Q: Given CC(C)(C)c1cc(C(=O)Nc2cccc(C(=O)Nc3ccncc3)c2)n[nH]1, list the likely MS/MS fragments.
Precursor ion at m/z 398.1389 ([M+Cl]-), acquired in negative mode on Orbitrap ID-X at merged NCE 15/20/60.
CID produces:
strong (>30%): 362.162 [C20H20N5O2-]
medium (5-30%): 212.082 [C12H10N3O-] 238.061 [C13H8N3O2-] 123.092 [C7H11N2-] 319.156 119.025 [C6H3N2O-] 41.998 [CNO-]
weak (<5%): 199.123 398.139 92.050 [C6H6N-]
